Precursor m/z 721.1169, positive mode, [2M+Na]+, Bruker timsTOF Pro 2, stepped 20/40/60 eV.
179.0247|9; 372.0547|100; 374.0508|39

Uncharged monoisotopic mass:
349.0652
Top-ranked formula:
C16H16ClN3O2S
Structural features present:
urea; benzene ring; thiazole; aryl chloride
Resolved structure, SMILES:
O=C(Nc1nc2c(s1)COCC2)NC1(c2cccc(Cl)c2)CC1
